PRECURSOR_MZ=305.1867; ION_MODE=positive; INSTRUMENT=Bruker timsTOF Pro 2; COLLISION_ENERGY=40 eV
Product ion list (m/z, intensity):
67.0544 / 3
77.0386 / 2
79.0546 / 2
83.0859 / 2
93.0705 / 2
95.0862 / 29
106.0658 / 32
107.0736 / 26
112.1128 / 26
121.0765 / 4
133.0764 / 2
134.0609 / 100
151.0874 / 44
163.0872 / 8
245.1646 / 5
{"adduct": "[M+H]+", "formula": "C17H24N2O3", "smiles": "COC(=O)C1(CNC(=O)Cc2ccc(C)nc2)CCCCC1"}
